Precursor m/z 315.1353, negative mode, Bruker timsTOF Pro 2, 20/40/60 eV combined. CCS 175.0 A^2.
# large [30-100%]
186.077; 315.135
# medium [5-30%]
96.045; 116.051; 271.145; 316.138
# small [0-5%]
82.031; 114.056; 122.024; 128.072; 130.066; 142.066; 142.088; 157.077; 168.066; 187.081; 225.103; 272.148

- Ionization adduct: [M-H]-
- Neutral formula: C17H20N2O4
- Structure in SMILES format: CCOC1CC1C(=O)NC(Cc1c[nH]c2ccccc12)C(=O)O
